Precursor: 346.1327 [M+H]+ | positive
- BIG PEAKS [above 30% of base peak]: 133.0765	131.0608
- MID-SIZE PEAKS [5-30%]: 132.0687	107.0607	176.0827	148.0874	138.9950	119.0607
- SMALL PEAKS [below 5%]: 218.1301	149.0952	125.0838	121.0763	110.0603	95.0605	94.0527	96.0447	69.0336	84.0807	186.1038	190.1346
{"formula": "C18H20ClN3O2", "smiles": "c1cccc(N2CC(NC(=O)C(C)(C)Oc3ccc(Cl)cc3)C2)n1", "instrument": "Orbitrap ID-X", "collision_energy": "60% (normalized)"}
